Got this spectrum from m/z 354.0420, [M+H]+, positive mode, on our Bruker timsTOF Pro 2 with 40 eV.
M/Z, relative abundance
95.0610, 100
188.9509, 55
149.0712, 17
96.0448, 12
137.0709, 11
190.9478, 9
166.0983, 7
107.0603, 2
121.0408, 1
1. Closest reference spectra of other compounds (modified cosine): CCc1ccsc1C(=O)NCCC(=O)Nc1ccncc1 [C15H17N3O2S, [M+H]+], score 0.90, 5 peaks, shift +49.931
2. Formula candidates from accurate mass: C16H5F2N5O3 (-3.7 ppm), C15H13Cl2N3O3 (+3.8 ppm), C9H7F4N7O2S (+8.3 ppm), C13H12ClF4N3S (-8.3 ppm), C14H10F2N3O4P (-8.4 ppm); 122 CHNOPSFCl formulas within 10 ppm
3. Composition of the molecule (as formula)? C15H13Cl2N3O3
4. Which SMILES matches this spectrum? O=C(CCNC(=O)c1c(O)cc(Cl)cc1Cl)Nc1ccncc1
5. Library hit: 3-[(2,4-dichloro-6-hydroxyphenyl)formamido]-N-(pyridin-4-yl)propanamide
